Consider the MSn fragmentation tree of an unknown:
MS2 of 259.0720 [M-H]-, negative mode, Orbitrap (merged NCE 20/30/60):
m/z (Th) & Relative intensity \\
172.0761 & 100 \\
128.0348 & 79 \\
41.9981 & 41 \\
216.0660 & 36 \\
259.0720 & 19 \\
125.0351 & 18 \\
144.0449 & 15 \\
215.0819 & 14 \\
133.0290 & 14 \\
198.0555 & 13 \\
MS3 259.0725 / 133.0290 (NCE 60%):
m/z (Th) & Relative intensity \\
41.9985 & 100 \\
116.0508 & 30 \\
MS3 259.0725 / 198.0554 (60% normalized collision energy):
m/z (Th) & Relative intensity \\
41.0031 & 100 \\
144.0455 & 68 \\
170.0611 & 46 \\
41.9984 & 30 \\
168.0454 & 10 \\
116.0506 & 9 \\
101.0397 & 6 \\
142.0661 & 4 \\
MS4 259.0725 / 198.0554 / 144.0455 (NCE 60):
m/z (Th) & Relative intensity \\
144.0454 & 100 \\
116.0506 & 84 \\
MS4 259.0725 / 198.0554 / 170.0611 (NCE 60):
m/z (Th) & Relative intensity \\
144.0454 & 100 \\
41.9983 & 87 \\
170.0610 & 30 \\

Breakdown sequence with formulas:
C13H11N2O4-, minus C5H6N2O2 gives C8H5O2-
C13H11N2O4-, minus CH3NO2 gives C12H8NO2-, minus C3H2O gives C9H6NO-
C13H11N2O4-, minus CH3NO2 gives C12H8NO2-, minus CO gives C11H8NO-
1. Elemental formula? C13H12N2O4
2. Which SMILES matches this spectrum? O=C1CCC(N2C(=O)c3ccccc3C2O)C(=O)N1
